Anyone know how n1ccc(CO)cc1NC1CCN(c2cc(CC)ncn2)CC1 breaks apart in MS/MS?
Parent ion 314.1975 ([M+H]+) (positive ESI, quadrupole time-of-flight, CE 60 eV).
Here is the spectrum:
high [> 30 %]: 136.088 [C7H10N3+]
mid [5–30 %]: 80.050 [C5H6N+], 94.053 [C5H6N2+], 107.061 [C6H7N2+], 108.045 [C6H6NO+], 108.067 [C6H8N2+], 109.076 [C6H9N2+], 121.064, 133.077 [C8H9N2+], 145.077 [C9H9N2+], 162.103 [C9H12N3+], 163.088 [C9H11N2O+]
low [≤ 5 %]: 137.071 [C7H9N2O+], 147.079, 148.087 [C8H10N3+], 190.135 [C11H16N3+]
